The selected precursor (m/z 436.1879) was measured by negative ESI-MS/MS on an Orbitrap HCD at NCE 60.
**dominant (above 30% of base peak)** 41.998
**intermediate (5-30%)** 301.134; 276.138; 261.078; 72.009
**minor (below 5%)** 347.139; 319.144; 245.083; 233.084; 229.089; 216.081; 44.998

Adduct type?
[M-H]-
Suggest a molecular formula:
C24H27N3O5
Determine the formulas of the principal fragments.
301.134 C20H17N2O-, 72.009 C2H2NO2-, 41.998 CNO-
Structurally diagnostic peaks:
41.998 = cyanate
Inferred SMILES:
CC(O)C(NC(=O)c1ccc(C#Cc2ccc(CN3CCOCC3)cc2)cc1)C(=O)NO
